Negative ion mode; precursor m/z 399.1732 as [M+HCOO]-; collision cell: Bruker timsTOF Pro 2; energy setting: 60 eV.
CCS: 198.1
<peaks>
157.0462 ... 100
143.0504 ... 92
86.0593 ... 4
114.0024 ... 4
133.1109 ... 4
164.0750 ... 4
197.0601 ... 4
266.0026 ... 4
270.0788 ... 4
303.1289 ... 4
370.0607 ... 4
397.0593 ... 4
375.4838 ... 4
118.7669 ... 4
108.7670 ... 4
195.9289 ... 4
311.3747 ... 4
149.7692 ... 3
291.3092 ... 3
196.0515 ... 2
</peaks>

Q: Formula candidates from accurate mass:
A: C14H23FN8S (-0.1 ppm), C18H24F2N2O3 (-1.4 ppm), C16H21F3N6 (-8.4 ppm), C12H27ClN6O4 (-9.1 ppm); 53 CHNOPSFCl formulas within 10 ppm
Q: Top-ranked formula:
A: C18H24F2N2O3
Q: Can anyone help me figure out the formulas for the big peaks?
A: 303.1289 C17H17F2N2O-, 157.0462 C11H6F-, 143.0504 C10H7O-, 86.0593 C4H8NO-
Q: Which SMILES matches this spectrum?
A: O=C(NCC1CCOCC1)NC1CCCc2cc(OC(F)F)ccc21
